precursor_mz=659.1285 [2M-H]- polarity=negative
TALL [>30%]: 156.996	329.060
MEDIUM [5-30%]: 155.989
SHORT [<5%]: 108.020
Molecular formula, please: C16H14N2O4S. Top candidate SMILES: O=S(=O)(Cc1nnc(Cc2ccccc2)o1)c1ccc(O)cc1. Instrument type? Bruker timsTOF Pro 2. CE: 40 eV. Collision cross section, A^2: 240.3.
